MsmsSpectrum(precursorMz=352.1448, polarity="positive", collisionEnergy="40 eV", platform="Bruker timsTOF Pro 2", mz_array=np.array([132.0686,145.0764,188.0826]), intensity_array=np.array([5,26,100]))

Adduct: [M+H]+
Candidate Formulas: C20H18FN3O2 (-2.2 ppm), C15H21N5O3S (+2.9 ppm), C21H22NO2P (-3.7 ppm); 65 CHNOPSFCl formulas within 10 ppm
Formula: C15H21N5O3S
Precursor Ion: C15H22N5O3S+
Fragments: 188.0826 C10H10N3O+, 145.0764 C9H9N2+, 132.0686 C8H8N2+
Smiles: CS(=O)(=O)NC1CCN(C(=O)NCCc2cn3ccccc3n2)C1
